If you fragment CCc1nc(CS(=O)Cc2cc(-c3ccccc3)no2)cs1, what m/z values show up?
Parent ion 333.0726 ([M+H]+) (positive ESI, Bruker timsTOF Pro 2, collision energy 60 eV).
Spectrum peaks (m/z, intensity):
127.045 100 C6H9NS+
70.995 31
112.022 25 C5H6NS+
126.037 8 C6H8NS+
Collision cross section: 166.3
